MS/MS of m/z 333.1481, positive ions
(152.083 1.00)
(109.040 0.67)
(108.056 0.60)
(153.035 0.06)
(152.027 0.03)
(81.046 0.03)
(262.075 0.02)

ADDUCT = [M+H]+
FORMULA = C17H21ClN4O
GROUPS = amide; aniline nitrogen; benzene ring; piperazine; imidazole; aryl chloride
SMILES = Cc1nc(C(=O)N2CCN(c3ccc(Cl)cc3)CC2(C)C)c[nH]1
INSTRUMENT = Bruker timsTOF Pro 2
COLLISION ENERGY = 40 eV
CCS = 186.0
